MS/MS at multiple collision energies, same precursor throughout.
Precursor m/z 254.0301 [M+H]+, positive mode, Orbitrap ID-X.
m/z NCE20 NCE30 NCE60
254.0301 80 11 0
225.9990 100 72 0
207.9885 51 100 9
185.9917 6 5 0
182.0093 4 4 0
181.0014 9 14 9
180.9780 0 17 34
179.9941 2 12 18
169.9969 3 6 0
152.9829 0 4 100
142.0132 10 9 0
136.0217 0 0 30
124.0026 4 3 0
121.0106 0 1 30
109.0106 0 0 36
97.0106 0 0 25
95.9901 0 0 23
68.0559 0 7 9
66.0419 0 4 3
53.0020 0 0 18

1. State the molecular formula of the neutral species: C11H11NO2S2
2. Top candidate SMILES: CCOC(=O)c1c(-c2cccs2)csc1N
